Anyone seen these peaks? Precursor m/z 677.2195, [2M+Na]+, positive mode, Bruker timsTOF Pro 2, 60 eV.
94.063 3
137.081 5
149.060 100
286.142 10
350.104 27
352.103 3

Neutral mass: 327.1140
Suggest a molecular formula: C15H21NO5S
State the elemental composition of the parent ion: C30H42N2NaO10S2+
Note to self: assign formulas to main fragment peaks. 350.104 C15H21NNaO5S+; 149.060 C9H9O2+
Q: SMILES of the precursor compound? CCN(CC)C(=O)CS(=O)(=O)Cc1cccc2c1OCCO2
